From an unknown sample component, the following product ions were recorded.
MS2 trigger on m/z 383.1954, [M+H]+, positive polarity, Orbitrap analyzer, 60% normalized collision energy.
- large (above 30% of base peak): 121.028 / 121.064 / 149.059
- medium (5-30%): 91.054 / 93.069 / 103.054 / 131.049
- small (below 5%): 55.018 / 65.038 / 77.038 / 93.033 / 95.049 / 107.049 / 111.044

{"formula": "C22H26N2O4", "smiles": "O=C(NCCc1ccc(O)cc1)C1CCCN1C(=O)c1ccccc1OCC"}
